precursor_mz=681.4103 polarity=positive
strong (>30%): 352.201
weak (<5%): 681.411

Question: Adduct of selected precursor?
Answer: [2M+Na]+
Question: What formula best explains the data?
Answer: C19H27N3O2
Question: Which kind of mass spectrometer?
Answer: Bruker timsTOF Pro 2
Question: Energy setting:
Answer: 20 eV
Question: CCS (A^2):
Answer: 256.2
